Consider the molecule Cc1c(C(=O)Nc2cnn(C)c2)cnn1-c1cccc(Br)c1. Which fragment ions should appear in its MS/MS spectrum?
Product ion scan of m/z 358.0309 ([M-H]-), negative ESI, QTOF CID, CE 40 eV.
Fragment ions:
Major (over 30%): [78.920 [Br-]; 155.062 [C10H7N2-]; 169.961; 234.989 [C10H8BrN2-]]
Moderate (5 to 30%): [154.053 [C10H6N2-]; 193.961]
Ion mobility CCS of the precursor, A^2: 183.5
